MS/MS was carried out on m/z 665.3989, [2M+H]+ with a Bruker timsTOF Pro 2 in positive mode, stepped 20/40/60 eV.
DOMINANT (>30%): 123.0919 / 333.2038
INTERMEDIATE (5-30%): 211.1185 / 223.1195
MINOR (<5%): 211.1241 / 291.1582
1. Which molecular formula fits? C16H24N6O2
2. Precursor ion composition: C32H49N12O4+
3. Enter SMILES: CC(=O)NC1(c2nc(C)no2)CCN(Cc2cncn2C(C)C)C1
